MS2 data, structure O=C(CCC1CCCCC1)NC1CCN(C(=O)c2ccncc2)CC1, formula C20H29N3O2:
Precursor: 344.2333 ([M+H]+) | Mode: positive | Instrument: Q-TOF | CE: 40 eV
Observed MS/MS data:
No.;mass;Int. (%)
1;78.035;3
2;79.055;5
3;80.051;10
4;82.066;3
5;93.070;10
6;95.086;6
7;106.029;35
8;121.102;17
9;135.056;22
10;189.103;100
11;206.130;43
12;344.234;3
CCS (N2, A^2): 197.6
